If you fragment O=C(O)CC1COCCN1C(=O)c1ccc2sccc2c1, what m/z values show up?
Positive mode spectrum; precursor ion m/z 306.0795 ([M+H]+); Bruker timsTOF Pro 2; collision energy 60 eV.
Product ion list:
# abundant, above 30% of base peak
133.0113
# less abundant, 5-30%
89.0394; 161.0081
# low abundance, below 5%
151.0224
